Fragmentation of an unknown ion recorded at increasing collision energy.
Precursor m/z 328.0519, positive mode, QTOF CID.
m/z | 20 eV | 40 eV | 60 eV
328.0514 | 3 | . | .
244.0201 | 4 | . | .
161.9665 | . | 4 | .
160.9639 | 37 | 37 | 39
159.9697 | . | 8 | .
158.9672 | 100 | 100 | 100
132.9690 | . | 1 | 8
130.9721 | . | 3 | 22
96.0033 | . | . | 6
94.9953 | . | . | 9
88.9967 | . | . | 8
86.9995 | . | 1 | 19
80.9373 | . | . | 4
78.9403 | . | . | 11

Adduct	[M+H]+
Fragments	158.9672 C6H4ClOS+, 130.9721 C5H4ClS+
Formula	C13H14ClN3O3S
Smiles	Cc1noc(C2COCCN2C(=O)c2scc(C)c2Cl)n1
